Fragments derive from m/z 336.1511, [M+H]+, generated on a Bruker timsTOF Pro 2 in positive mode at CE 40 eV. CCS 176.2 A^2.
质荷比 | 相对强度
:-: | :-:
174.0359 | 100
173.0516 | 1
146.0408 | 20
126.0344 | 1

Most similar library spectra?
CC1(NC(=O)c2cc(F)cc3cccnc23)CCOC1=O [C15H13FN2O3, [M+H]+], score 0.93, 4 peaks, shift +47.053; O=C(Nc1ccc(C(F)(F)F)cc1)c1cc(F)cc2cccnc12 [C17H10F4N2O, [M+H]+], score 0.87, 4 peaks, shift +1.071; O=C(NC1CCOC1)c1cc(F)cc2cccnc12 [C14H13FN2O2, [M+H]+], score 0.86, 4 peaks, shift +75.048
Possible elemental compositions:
C14H26ClN3O2S (+1.2 ppm), C20H18FN3O (+1.3 ppm), C18H23FNO2P (-3.6 ppm), C12H17N9O3 (-4.8 ppm), C11H21F4N3O4 (-8.9 ppm); 44 CHNOPSFCl formulas within 10 ppm
What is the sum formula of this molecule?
C20H18FN3O
Canonical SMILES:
O=C(c1cc(F)cc2cccnc12)N(c1ccccn1)C1CCCC1
